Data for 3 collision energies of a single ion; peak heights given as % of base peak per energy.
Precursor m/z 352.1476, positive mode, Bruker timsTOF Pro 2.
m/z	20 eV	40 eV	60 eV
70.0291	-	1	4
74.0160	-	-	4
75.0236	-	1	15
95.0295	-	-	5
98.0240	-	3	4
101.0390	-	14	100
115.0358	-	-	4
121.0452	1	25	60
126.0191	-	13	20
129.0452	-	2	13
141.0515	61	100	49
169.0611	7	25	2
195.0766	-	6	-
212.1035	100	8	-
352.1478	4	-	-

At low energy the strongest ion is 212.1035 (C9H14N3O3+), but at high energy 101.0390 (C8H5+) outgrows it.
Which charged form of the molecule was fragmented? [M+H]+. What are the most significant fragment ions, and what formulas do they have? 212.1035 C9H14N3O3+; 169.0611 C7H9N2O3+; 141.0515 C8H7F2+; 126.0191 C5H4NO3+; 121.0452 C8H6F+; 101.0390 C8H5+. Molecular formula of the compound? C17H19F2N3O3. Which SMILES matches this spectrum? COc1cc(C(=O)N2CCN(C(C)c3ccc(F)cc3F)CC2)on1. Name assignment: 1-[1-(2,4-difluorophenyl)ethyl]-4-(3-methoxy-1,2-oxazole-5-carbonyl)piperazine.
